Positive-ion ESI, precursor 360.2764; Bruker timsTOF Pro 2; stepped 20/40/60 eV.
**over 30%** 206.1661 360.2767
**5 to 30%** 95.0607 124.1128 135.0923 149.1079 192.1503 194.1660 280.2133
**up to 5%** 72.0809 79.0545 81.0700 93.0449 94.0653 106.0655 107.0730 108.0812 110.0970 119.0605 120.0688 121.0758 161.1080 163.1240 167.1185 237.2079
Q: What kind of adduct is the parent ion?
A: [M+H]+
Q: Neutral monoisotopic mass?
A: 359.2685
Q: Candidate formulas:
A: C20H33N5O (+1.7 ppm), C18H38N3O2P (-2.9 ppm), C15H33F4N5 (+5.3 ppm); 9 CHNOPSFCl formulas within 10 ppm
Q: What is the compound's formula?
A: C20H33N5O
Q: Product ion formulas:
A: 280.2133 C14H26N5O+, 206.1661 C12H20N3+, 194.1660 C11H20N3+, 192.1503 C11H18N3+, 149.1079 C9H13N2+, 135.0923 C8H11N2+, 124.1128 C8H14N+, 95.0607 C5H7N2+
Q: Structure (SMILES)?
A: CCN1CCCC(CN(C)C(=O)NC2C=CCCC2)C1c1cnn(C)c1
